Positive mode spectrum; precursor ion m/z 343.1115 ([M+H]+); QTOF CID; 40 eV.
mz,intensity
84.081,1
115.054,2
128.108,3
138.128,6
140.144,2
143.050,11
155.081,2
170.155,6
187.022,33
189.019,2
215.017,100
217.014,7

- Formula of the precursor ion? C18H19N2O3S+
- Which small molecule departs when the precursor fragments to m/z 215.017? C6H12N2O
- What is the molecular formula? C18H18N2O3S
- Count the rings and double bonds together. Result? 11
- Substructure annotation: amide, lactam, benzene ring, thiophene
- Resolved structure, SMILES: O=C(NC1CCCCNC1=O)c1cc2c(s1)-c1ccccc1OC2
